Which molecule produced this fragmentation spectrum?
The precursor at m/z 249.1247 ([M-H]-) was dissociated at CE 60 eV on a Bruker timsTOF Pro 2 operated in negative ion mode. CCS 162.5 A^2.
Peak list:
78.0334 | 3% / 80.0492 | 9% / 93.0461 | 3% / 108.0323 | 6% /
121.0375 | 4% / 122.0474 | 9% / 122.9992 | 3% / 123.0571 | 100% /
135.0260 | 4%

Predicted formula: C13H18N2O3
Give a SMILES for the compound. Cc1ccc(NC(=O)C2CCCOC2C)c(O)n1
